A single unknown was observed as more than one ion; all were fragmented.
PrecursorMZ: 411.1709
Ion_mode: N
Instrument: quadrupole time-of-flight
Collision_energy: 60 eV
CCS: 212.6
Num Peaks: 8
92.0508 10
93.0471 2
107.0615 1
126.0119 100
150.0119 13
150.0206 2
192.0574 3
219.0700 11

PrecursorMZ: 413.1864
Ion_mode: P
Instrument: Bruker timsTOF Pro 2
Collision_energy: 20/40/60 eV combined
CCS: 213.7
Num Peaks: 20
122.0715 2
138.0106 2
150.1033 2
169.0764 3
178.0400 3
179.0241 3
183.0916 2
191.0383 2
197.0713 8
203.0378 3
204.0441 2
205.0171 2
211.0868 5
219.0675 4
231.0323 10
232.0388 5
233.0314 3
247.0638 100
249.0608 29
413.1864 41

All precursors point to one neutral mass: 412.1782 from 411.1709 as [M-H]-; 412.1791 from 413.1864 as [M+H]+.
1. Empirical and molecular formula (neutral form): C21H25ClN6O
2. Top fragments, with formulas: from the [M-H]- precursor, 219.0700 C12H12ClN2-; 92.0508 C6H6N-
3. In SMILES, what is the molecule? CC(C)c1c(C(=O)NCc2nnc(C3CCC3)n2C)cnn1-c1ccc(Cl)cc1
